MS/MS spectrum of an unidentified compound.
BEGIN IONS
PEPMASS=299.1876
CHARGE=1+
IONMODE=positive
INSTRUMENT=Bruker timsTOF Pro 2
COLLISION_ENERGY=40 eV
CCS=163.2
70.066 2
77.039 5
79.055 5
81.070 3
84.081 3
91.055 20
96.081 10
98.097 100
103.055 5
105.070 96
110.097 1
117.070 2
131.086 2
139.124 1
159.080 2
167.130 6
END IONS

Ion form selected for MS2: [M+H]+. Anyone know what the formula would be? C17H22N4O. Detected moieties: amide; benzene ring; piperidine. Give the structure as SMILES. O=C(CCc1ccccc1)N1CCCC(Cn2ccnn2)C1.
